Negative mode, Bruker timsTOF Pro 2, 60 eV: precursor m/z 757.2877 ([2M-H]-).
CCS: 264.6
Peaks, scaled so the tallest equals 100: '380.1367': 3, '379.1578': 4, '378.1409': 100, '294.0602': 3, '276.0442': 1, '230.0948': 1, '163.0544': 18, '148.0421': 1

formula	C17H22FN5O2S
smiles	O=S(=O)(NC1CCc2nnc(-c3ccc(F)cc3)n2C1)N1CCCCC1
name	N-[3-(4-fluorophenyl)-5H,6H,7H,8H-[1,2,4]triazolo[4,3-a]pyridin-6-yl]piperidine-1-sulfonamide
